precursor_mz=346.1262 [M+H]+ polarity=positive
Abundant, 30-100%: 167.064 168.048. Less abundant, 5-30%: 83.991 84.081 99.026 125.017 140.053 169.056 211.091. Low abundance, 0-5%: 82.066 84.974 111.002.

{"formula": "C14H23N3O3S2", "rdbe": "5", "groups": "amide; sulfone; tertiary amine; thiazole", "smiles": "CC(C)Cc1nc(C(=O)NCCN2CCS(=O)(=O)CC2)cs1", "instrument": "Bruker timsTOF Pro 2", "collision_energy": "60 eV", "ccs": "188.7"}
